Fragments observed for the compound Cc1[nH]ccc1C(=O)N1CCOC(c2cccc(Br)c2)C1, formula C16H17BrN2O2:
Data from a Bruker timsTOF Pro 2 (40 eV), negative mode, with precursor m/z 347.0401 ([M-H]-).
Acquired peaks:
78.9192(100%) Br-
80.0507(41%) C5H6N-
119.0609(3%) C7H7N2-
163.0860(4%) C9H11N2O-
196.9604(7%) C8H6BrO-
209.9926(15%) C9H9BrN-
240.0036(24%) C10H11BrNO-
347.0400(31%) C16H16BrN2O2-
Collision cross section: 178.5
